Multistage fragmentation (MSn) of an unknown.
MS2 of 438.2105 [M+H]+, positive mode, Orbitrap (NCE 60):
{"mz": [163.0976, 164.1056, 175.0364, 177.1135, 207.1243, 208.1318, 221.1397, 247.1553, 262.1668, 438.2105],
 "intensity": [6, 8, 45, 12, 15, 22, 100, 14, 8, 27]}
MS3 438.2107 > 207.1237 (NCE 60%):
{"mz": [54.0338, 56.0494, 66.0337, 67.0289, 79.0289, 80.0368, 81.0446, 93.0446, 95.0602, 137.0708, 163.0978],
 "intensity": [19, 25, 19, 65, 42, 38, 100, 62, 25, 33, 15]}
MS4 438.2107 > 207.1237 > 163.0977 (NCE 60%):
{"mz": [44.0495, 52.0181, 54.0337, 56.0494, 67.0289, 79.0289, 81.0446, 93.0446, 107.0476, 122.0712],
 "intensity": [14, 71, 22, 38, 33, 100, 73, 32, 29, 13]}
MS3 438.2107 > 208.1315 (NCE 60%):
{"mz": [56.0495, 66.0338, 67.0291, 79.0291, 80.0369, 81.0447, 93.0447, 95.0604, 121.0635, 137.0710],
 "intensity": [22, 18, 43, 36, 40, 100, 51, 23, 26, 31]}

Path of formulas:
C21H27F3N5O2+ -(C11H12F3NO)-> C10H15N4O+ -(C2H4O)-> C8H11N4+
formula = C21H26F3N5O2
smiles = Cc1nc(N2CCOCC2)cc(N2CCN(Cc3ccc(OC(F)(F)F)cc3)CC2)n1
